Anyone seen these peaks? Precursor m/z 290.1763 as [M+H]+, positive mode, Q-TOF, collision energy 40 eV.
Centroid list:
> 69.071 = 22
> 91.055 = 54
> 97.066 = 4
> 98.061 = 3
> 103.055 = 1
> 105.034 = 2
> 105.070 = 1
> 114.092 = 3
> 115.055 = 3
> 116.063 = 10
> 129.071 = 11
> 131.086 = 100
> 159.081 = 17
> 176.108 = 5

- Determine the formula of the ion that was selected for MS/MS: C17H24NO3+
- MS2 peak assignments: 176.108 C11H14NO+; 159.081 C11H11O+; 131.086 C10H11+; 129.071 C10H9+; 116.063 C9H8+; 97.066 C6H9O+; 91.055 C7H7+; 69.071 C5H9+
- Chemical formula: C17H23NO3
- Ring/double-bond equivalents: 7
- Structure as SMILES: CC(NC(=O)C1CCCC1)C(Cc1ccccc1)C(=O)O
